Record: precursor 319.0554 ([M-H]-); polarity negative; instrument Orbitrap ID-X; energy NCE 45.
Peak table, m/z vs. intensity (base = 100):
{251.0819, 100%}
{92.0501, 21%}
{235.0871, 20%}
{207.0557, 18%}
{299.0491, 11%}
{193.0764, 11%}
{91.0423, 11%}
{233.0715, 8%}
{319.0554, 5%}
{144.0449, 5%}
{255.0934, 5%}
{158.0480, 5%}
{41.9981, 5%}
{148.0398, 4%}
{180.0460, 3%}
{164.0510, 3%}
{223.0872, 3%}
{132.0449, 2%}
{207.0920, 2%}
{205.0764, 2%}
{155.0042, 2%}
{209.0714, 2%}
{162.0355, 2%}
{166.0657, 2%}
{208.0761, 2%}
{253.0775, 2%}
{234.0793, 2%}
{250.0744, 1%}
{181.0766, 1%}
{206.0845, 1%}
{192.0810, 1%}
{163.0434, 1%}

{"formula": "C15H13FN2O3S", "smiles": "c1ccccc1NS(=O)(=O)c1cc2c(cc1F)NC(=O)CC2"}
